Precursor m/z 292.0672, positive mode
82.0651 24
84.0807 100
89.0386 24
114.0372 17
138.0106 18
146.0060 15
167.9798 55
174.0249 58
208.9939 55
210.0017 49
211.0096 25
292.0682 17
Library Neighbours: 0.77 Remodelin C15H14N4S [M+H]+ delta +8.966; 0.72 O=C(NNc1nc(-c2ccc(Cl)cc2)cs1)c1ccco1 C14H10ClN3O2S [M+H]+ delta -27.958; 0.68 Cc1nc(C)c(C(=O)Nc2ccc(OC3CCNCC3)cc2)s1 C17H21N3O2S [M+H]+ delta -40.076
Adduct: [M+H]+
Neutral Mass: 291.0597
Candidate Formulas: C14H14ClN3S (+0.8 ppm), C11H9N5O5 (-1.5 ppm), C6H9F4N5O4 (+2.9 ppm), C10H13NO9 (+3.1 ppm); 23 CHNOPSFCl formulas within 5 ppm
Formula: C14H14ClN3S
Fragments: 211.0096 C9H8ClN2S+, 210.0017 C9H7ClN2S+, 208.9939 C9H6ClN2S+, 174.0249 C9H6N2S+, 84.0807 C5H10N+
Smiles: Clc1ccc(-c2csc(NN=C3CCCC3)n2)cc1
Name: CPTH2
Instrument: Orbitrap ID-X, MSn scans merged into one pseudo-MS2
Collision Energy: stepped or merged NCE 20/30/40/60
